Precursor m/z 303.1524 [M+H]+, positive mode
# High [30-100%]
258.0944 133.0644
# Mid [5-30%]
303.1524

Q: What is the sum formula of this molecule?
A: C17H22N2OS
Q: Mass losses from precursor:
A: C2H7N (dimethylamine or ethylamine) to 258.0944
Q: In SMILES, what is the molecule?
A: c1cc(C)c(C)cc1C(=O)NCC(c1ccsc1)N(C)C
Q: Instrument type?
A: Orbitrap ID-X
Q: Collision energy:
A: 15% (normalized)
